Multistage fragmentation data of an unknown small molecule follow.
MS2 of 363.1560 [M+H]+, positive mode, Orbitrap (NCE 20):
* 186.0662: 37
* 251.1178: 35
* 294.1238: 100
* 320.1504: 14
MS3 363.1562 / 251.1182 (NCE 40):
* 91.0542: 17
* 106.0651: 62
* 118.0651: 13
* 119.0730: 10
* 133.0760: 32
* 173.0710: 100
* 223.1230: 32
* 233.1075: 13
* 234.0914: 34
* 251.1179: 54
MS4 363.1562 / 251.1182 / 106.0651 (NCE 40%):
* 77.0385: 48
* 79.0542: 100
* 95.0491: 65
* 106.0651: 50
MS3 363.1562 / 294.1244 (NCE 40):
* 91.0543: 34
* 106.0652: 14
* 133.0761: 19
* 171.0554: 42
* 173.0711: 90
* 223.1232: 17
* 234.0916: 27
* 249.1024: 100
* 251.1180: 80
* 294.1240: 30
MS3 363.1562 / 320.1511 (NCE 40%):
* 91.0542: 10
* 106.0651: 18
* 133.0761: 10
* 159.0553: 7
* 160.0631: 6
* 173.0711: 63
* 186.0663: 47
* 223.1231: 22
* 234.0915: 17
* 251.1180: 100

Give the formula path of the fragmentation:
C19H19N6O2+, minus C3H4N4O gives C16H15N2O+, minus C9H7NO gives C7H8N+
C19H19N6O2+, minus C2H3N3 gives C17H16N3O2+
C19H19N6O2+, minus CHNO gives C18H18N5O+
formula: C19H18N6O2
smiles: NC(=O)N1CCc2cc(NC(=O)c3ccccc3Cn3cncn3)ccc21
